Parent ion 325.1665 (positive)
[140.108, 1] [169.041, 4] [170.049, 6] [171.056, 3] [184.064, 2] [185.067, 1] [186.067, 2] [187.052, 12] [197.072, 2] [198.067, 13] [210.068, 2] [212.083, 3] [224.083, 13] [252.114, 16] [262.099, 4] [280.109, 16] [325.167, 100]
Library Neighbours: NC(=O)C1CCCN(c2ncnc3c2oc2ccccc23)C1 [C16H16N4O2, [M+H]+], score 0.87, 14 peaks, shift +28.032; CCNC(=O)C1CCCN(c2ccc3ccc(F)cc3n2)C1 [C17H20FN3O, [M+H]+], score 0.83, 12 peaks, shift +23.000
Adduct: [M+H]+
Formula: C18H20N4O2
Fragments: 280.109 C16H14N3O2+, 262.099 C16H12N3O+, 252.114 C15H14N3O+, 224.083 C13H10N3O+, 198.067 C11H8N3O+, 171.056 C10H7N2O+, 170.049 C10H6N2O+, 169.041 C10H5N2O+
Smiles: CN(C)C(=O)C1CCN(c2ncnc3c2oc2ccccc23)CC1
Instrument: Bruker timsTOF Pro 2
Collision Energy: stepped 20/40/60 eV
Ccs: 175.0
